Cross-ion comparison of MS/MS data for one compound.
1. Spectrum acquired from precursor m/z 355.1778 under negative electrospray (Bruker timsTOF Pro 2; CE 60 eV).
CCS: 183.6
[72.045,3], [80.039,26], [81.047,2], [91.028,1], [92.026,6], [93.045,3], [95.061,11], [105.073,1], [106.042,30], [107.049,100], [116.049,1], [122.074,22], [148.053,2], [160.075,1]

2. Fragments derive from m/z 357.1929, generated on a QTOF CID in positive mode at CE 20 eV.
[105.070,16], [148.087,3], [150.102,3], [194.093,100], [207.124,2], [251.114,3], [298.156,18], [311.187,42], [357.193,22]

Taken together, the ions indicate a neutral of 356.1851 from 355.1778 as [M-H]-, 356.1856 from 357.1929 as [M+H]+.
1. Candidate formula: C19H24N4O3
2. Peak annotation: from the [M+H]+ precursor, 311.187 C18H23N4O+; 194.093 C9H12N3O2+; 105.070 C8H9+
3. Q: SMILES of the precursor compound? Cc1ccccc1CN(C)C(=O)C1CCC(C(=O)O)N1c1cnn(C)c1
